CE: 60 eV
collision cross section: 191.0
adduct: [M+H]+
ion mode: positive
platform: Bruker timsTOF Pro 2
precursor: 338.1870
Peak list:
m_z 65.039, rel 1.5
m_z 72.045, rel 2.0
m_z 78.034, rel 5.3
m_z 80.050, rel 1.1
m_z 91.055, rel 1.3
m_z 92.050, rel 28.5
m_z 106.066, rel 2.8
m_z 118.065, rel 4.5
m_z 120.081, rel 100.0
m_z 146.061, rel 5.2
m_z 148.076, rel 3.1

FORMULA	C20H23N3O2
SMILES	c1ccc(CCCC(=O)N2CCc3cc(C(=O)N(C)C)ccc32)nc1
NAME	N,N-dimethyl-1-[4-(pyridin-2-yl)butanoyl]-2,3-dihydro-1H-indole-5-carboxamide
